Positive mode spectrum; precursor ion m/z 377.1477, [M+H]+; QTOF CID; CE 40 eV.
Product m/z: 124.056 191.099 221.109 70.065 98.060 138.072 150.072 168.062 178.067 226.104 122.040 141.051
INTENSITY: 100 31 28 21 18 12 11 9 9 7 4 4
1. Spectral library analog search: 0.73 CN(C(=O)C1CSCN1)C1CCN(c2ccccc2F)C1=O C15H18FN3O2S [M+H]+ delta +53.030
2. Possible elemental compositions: C14H27ClF2N2O3S (+1.4 ppm), C20H19F3N2O2 (+1.5 ppm), C14H24ClF3N2O4 (+7.3 ppm), C12H29ClN4O3S2 (+9.2 ppm), C14H26F2O7S (+9.8 ppm); 113 CHNOPSFCl formulas within 10 ppm
3. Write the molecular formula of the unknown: C20H19F3N2O2
4. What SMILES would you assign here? C1CN(c2ccccc2F)C(=O)C1N1CCOC(c2ccc(F)c(F)c2)C1
